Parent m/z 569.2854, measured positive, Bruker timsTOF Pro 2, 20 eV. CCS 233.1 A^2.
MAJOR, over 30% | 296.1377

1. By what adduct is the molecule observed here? [2M+Na]+
2. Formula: C15H19N3O2
3. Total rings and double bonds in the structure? 8
